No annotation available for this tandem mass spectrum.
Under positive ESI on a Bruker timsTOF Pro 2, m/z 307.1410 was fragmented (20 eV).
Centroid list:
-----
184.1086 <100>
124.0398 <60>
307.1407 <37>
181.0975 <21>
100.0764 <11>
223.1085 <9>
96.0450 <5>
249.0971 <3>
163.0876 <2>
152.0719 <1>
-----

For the [M+H]+ case the neutral comes to 307.1410 - 1.0073 = 306.1337 Da.
10 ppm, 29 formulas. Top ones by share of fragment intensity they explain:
C11H19FN4O5 -0.7 ppm, 99%
C14H18N4O4 +3.0 ppm, 100%
C12H15FN8O -5.1 ppm, 98%
C9H19ClN8O2 +5.8 ppm, 100%
Tied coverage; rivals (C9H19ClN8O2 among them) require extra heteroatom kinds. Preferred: C14H18N4O4, +3.0 ppm, RDBE 8.
Interpreting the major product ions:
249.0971 C11H13N4O3+, loss of C3H6O
223.1085 C11H15N2O3+, loss of C3H4N2O
184.1086 C8H14N3O2+, loss of C6H5NO2
181.0975 C9H13N2O2+, loss of C5H6N2O2
124.0398 C6H6NO2+, loss of C8H13N3O2
100.0764 C5H10NO+, loss of C9H9N3O3; methylene-morpholinium
96.0450 C5H6NO+, loss of C9H13N3O3
Fragments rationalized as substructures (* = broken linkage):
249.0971 *C(CN(*)C(=O)Cc1cc(C)on1)c1nc(C)no1
223.1085 *C1CN(C(=O)Cc2cc(C)on2)CC(C)O1
184.1086 *N1CC(C)OC(c2nc(C)no2)C1
181.0975 *C(C)CN(*)C(=O)Cc1cc(C)on1
Match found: C14H18N4O4 / Cc1noc(C2CN(C(=O)Cc3cc(C)on3)CC(C)O2)n1
